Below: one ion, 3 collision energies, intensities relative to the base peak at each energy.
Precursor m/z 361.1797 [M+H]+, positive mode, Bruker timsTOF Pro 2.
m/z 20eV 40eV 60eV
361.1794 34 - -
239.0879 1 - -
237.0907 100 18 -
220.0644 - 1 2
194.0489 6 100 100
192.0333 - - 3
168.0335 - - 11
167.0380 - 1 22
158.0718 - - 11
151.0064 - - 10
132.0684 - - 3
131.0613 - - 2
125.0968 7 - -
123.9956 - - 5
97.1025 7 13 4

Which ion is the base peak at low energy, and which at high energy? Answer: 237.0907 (C11H14ClN4+) and 194.0489 (C9H9ClN3+), respectively.
Q: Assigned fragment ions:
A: 237.0907 C11H14ClN4+, 194.0489 C9H9ClN3+, 168.0335 C7H7ClN3+, 167.0380 C8H8ClN2+, 158.0718 C9H8N3+, 97.1025 C7H13+
Q: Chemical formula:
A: C19H25ClN4O
Q: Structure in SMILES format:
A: Cc1nc(N2CCN(C(=O)CC3CCCCC3)CC2)c(Cl)cc1C#N
Q: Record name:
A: 5-chloro-6-[4-(2-cyclohexylacetyl)piperazin-1-yl]-2-methylpyridine-3-carbonitrile
